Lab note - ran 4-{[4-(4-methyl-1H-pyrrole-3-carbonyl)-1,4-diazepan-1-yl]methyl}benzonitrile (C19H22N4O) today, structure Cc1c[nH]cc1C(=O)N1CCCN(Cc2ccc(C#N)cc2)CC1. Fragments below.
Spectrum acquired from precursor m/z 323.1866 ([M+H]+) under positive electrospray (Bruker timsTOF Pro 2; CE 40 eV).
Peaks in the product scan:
80.050 6
99.092 4
108.045 100
116.050 15
159.093 2
173.108 11
188.119 9
216.150 33
